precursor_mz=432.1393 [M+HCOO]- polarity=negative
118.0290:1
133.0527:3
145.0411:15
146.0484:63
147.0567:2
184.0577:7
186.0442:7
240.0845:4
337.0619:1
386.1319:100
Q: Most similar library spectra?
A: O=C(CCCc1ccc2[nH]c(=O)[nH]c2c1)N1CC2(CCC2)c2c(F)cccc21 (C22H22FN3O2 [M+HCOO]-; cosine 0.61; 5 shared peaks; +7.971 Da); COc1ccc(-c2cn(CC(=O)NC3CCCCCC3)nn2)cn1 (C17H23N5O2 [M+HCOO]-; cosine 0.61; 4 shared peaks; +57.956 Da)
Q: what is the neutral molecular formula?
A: C20H19F2N3O3
Q: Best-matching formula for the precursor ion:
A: C21H20F2N3O5-
Q: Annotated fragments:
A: 386.1319 C20H18F2N3O3-, 240.0845 C12H12F2NO2-, 184.0577 C9H8F2NO-, 146.0484 C8H6N2O-, 145.0411 C8H5N2O-
Q: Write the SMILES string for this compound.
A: c1cc(N2CCCC(Nc3ccc4c(c3)CC(=O)N4)C2=O)ccc1OC(F)F
Q: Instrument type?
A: Bruker timsTOF Pro 2
Q: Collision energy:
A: stepped 20/40/60 eV
Q: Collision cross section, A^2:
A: 273.7
